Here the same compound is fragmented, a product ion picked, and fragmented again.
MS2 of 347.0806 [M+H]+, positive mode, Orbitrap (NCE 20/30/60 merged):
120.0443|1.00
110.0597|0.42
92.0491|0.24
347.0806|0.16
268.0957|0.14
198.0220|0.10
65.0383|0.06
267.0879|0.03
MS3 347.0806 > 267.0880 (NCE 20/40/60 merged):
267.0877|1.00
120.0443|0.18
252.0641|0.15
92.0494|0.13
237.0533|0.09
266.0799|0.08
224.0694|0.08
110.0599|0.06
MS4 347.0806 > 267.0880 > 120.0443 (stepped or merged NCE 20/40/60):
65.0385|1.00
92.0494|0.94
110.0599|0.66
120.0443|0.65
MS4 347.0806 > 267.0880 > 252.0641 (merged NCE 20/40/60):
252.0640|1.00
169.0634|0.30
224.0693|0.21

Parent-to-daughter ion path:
C15H15N4O4S+ -(CH4O2S)-> C14H11N4O2+ -(C7H5N3O)-> C7H6NO+
C15H15N4O4S+ -(CH4O2S)-> C14H11N4O2+ -(CH3)-> C13H8N4O2+
1. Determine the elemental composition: C15H14N4O4S
2. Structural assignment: Cc1noc2ncc(NC(=O)c3cccc(NS(C)(=O)=O)c3)cc12
